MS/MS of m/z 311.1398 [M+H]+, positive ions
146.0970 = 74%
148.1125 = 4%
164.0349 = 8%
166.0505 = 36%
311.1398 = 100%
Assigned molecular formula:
C18H18N2O3
Which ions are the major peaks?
166.0505 C8H8NO3+; 164.0349 C8H6NO3+; 148.1125 C10H14N+; 146.0970 C10H12N+
RDB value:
11
Structure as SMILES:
Cc1ncc(C(=O)O)cc1C(=O)N1Cc2ccccc2C(C)C1
Which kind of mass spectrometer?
Bruker timsTOF Pro 2
Energy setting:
20 eV
CCS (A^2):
177.6
